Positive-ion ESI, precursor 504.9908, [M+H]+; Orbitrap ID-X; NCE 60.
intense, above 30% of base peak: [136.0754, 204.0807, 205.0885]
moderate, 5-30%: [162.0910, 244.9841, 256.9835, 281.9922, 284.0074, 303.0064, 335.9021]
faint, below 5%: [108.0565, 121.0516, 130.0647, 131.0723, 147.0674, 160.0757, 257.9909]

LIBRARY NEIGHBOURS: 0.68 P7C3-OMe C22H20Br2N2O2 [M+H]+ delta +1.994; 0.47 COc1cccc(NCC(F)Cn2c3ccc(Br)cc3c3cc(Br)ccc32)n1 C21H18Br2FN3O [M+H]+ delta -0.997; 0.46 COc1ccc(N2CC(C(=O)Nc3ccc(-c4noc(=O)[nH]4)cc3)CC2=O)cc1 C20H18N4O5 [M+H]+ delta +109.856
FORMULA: C22H19Br2FN2O
FRAGMENTS: 335.9021 C13H8Br2N+, 284.0074 C15H11BrN+, 257.9909 C13H9BrN+, 256.9835 C13H8BrN+, 162.0910 C10H12NO+, 147.0674 C9H9NO+, 136.0754 C8H10NO+, 108.0565 C7H8O+
GROUPS: methoxy, aniline nitrogen, benzene ring, indole, aryl bromide
NAME: P7C3-A20
SMILES: COc1cccc(NCC(F)Cn2c3ccc(Br)cc3c3cc(Br)ccc32)c1
